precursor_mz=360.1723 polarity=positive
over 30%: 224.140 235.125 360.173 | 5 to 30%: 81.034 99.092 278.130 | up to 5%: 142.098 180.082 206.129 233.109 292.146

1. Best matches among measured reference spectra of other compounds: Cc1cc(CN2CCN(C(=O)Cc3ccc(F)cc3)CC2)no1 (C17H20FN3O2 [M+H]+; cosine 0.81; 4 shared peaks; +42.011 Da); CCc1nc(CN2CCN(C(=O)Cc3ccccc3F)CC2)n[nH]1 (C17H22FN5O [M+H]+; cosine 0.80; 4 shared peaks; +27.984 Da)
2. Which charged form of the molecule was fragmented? [M+H]+
3. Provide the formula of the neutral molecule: C19H22FN3O3
4. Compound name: 2-{4-[2-(2-fluorophenyl)acetyl]piperazin-1-yl}-N-[(furan-2-yl)methyl]acetamide
5. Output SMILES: N1(C(=O)Cc2ccccc2F)CCN(CC(=O)NCc2ccco2)CC1
6. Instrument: Bruker timsTOF Pro 2
7. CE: 20 eV
8. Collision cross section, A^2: 190.6
